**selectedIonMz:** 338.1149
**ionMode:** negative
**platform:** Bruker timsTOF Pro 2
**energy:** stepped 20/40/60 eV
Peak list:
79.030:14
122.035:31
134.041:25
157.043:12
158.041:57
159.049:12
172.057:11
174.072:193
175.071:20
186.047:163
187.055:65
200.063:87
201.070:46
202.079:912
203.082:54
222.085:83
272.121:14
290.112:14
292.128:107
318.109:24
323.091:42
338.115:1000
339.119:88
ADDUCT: [M-H]-
FORMULA: C16H19F2N3OS
SMILES: CCC(SC)C(=O)Nc1c(C)cnn1Cc1cc(F)ccc1F
